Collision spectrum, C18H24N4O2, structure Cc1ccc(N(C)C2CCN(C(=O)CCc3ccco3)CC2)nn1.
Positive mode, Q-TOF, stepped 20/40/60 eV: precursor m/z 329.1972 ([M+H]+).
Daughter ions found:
81.0334 161
82.0650 24
84.0808 359
95.0607 25
124.0874 328
136.0871 28
206.1178 39
207.1617 49
329.1975 999
